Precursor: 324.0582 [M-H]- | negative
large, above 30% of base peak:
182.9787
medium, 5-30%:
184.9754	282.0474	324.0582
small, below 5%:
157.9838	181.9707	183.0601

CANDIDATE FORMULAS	C14H16ClN3O2S (+0.9 ppm), C20H8FN3O (+1.0 ppm), C17H9F2N3O2 (-2.5 ppm), C10H15NO11 (+3.0 ppm); 80 CHNOPSFCl formulas within 10 ppm
FORMULA	C14H16ClN3O2S
NEUTRAL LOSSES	C2H2O (ketene) to 282.0474
GROUPS	amide, benzene ring, thiazole, aryl chloride
SMILES	c12cc(Cl)ccc1nc(NC(=O)C(NC(C)=O)C(C)C)s2
INSTRUMENT	Bruker timsTOF Pro 2
COLLISION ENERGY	20/40/60 eV combined
CCS	177.5
